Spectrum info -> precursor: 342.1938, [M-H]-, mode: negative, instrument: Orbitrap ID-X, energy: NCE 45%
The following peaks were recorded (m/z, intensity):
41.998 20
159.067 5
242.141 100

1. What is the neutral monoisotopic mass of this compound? 343.2008
2. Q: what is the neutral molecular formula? C18H25N5O2
3. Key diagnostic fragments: 41.998 = cyanate
4. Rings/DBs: 9
5. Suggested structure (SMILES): CC(C)(C)OC(=O)N1CCCN(c2cc(-c3ccncc3)[nH]n2)CC1
